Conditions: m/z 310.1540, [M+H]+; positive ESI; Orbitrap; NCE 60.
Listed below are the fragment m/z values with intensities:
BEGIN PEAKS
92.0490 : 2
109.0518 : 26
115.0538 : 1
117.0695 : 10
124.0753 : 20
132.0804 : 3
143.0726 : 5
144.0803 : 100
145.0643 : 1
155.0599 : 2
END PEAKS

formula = C18H19N3O2
name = 1-[2-(1H-indol-3-yl)ethyl]-3-(2-methoxyphenyl)urea
smiles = O(C)c1ccccc1NC(=O)NCCc1c[nH]c2ccccc12
